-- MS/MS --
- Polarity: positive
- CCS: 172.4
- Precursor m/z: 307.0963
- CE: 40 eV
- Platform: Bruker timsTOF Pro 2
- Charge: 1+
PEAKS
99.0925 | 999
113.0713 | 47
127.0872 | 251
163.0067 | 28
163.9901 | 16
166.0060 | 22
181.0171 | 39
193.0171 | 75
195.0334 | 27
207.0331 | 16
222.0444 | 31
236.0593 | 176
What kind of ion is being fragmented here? [M+H]+
What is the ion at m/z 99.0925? C5H11N2+
What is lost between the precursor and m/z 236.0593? C3H5NO
Based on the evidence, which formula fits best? C14H15ClN4O2
Structure, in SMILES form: CN1CCN(Cc2nc3ccc(Cl)cc3c(=O)[nH]2)CC1=O
Any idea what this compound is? 6-chloro-2-[(4-methyl-3-oxopiperazin-1-yl)methyl]-3,4-dihydroquinazolin-4-one
